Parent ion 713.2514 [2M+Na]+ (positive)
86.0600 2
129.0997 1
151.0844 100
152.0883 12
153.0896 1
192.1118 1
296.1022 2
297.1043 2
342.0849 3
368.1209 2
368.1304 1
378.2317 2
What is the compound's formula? C17H19N3O5
Putative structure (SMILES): C(C)(C(=O)O)N(CCNC(C)=O)C(=O)c1ccc(-c2cnco2)cc1
Instrument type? Bruker timsTOF Pro 2
Collision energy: 60 eV
Collision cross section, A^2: 267.0
